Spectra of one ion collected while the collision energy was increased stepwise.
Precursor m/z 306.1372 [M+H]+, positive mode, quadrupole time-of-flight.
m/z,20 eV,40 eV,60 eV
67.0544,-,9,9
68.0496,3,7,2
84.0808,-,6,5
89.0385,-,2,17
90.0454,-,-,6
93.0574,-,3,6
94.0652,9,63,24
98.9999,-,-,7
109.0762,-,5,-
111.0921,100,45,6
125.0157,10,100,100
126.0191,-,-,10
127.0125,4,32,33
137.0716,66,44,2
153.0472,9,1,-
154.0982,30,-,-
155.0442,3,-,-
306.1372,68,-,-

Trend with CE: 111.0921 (C6H11N2+) dominant early, 125.0157 (C7H6Cl+) dominant late.
Q: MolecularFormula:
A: C16H20ClN3O
Q: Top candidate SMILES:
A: CC(Cc1ccccc1Cl)NC(=O)N1CCC(C#N)CC1
Q: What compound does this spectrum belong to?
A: N-[1-(2-chlorophenyl)propan-2-yl]-4-cyanopiperidine-1-carboxamide
